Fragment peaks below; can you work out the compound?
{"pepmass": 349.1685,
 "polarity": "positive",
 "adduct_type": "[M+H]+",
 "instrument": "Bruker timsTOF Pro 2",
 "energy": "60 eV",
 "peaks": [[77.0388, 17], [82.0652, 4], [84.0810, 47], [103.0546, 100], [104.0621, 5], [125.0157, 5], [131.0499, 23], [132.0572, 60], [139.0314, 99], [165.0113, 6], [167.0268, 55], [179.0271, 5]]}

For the [M+H]+ case the neutral comes to 349.1685 - 1.0073 = 348.1612 Da.
59 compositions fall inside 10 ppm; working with C19H25ClN2O2 (+2.2 ppm; RDBE 8).
Observed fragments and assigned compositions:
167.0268 C9H8ClO+, loss of C10H18N2O
165.0113 C9H6ClO+, loss of C10H20N2O
139.0314 C8H8Cl+, loss of C11H18N2O2
131.0499 C9H7O+, loss of C10H19ClN2O
103.0546 C8H7+, loss of C11H19ClN2O2
84.0810 C5H10N+, loss of C14H16ClNO2; tetrahydropyridinium (piperidine type)
77.0388 C6H5+, loss of C13H21ClN2O2; phenyl
The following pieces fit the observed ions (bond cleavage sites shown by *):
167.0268 *C1COc2ccc(Cl)cc2C1
165.0113 *C1COc2ccc(Cl)cc2C1
131.0499 *c1ccc2c(c1)CC(*)CO2
The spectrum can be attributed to 1-(6-chloro-3,4-dihydro-2H-1-benzopyran-3-carbonyl)-N-(cyclopropylmethyl)piperidin-4-amine, C19H25ClN2O2, O=C(C1COc2ccc(Cl)cc2C1)N1CCC(NCC2CC2)CC1.
